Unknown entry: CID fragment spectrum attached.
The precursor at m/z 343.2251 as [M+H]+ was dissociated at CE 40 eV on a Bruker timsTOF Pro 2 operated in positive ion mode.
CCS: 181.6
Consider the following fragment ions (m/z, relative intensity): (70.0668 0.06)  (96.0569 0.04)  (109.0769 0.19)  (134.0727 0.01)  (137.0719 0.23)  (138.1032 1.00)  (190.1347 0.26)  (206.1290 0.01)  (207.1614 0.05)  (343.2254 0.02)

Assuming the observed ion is [M+H]+, M is 343.2251 - 1.0073 = 342.2178 Da.
25 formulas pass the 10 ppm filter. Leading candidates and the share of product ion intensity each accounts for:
C15H27FN6O2 -0.4 ppm, 100%
C16H31N4O2P -1.9 ppm, 100%
C18H26N6O +3.0 ppm, 100%
C17H30N2O5 +6.9 ppm, 100%
C15H30N6OS -6.9 ppm, 100%
Spectrum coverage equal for C18H26N6O and C17H30N2O5. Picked C18H26N6O, +3.0 ppm, RDBE 9.
Main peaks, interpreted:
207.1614 C11H19N4+, loss of C7H8N2O
190.1347 C11H16N3+, loss of C7H11N3O
138.1032 C7H12N3+, loss of C11H15N3O
137.0719 C7H9N2O+, loss of C11H18N4
109.0769 C6H9N2+, loss of C12H18N4O
96.0569 C4H6N3+, loss of C14H21N3O
70.0668 C4H8N+, loss of C14H19N5O; pyrrolinium (proline/pyrrolidine immonium)
All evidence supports C18H26N6O with the connectivity Cc1n[nH]c(C)c1CC(=O)N1CCCC1c1nnc2n1CCCCC2.
